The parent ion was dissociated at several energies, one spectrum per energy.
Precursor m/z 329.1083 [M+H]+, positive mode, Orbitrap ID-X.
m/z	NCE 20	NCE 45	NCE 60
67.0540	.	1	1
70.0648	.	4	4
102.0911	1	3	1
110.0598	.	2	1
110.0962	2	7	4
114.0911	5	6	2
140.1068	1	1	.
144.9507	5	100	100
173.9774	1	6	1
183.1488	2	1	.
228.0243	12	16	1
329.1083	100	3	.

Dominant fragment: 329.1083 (C15H22ClN2O2S+) at low energy, 144.9507 (C5H2ClOS+) at high energy.
- Which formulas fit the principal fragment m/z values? 228.0243 C10H11ClNOS+; 144.9507 C5H2ClOS+
- Best-fit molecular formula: C15H21ClN2O2S
- Resolved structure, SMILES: COC1CCN(C2CCN(C(=O)c3ccc(Cl)s3)CC2)C1
